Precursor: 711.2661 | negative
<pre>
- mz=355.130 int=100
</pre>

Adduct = [2M-H]-
Formula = C19H20N2O5
Fragments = 355.130 C19H19N2O5-
Instrument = Bruker timsTOF Pro 2
Collision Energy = 20 eV
Ccs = 269.0
